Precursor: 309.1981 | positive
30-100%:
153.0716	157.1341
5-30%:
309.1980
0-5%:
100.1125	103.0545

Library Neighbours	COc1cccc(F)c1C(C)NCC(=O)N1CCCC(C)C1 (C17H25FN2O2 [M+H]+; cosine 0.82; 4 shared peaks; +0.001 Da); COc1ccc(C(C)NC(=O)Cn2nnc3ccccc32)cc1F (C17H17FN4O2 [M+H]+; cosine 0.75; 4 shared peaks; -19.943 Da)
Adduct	[M+H]+
Candidate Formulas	C19H29ClO (+0.4 ppm), C17H25FN2O2 (+2.7 ppm), C9H24N8O4 (-4.0 ppm), C10H22F2N8O (+7.7 ppm); 16 CHNOPSFCl formulas within 10 ppm
Formula	C17H25FN2O2
Fragments	157.1341 C8H17N2O+; 153.0716 C9H10FO+; 100.1125 C6H14N+
Smiles	COc1cccc(F)c1C(C)NCC(=O)N1CCC(C)CC1
Instrument	Bruker timsTOF Pro 2
Collision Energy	20 eV
Ccs	175.6
